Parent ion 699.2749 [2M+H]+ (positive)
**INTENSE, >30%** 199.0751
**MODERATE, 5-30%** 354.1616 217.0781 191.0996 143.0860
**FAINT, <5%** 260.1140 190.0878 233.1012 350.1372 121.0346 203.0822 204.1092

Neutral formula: C18H23NO4S. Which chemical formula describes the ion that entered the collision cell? C36H47N2O8S2+. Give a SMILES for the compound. CCc1ccc(-c2ccc(C(=O)N(C)C(C)CS(C)(=O)=O)o2)cc1. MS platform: Bruker timsTOF Pro 2. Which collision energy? 60 eV. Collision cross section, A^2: 260.1.
